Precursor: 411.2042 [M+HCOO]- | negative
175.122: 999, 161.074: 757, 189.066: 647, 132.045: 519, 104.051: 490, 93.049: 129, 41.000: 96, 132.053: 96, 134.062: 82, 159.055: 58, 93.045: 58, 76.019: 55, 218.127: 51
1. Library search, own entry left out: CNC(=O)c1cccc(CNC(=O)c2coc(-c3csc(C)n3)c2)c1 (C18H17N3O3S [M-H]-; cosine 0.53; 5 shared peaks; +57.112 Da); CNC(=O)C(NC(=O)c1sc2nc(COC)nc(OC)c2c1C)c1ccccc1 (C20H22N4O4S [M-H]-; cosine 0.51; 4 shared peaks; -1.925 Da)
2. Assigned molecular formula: C21H26N4O2
3. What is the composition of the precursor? C22H27N4O4-
4. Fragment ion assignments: 189.066 C10H9N2O2-, 175.122 C11H15N2-, 161.074 C9H9N2O-, 132.045 C8H6NO-, 104.051 C7H6N-
5. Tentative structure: CNC(=O)c1cccc(CNC(=O)c2ccc(N3CCC(C)CC3)nc2)c1
6. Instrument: Bruker timsTOF Pro 2
7. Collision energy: 60 eV
8. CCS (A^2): 212.2
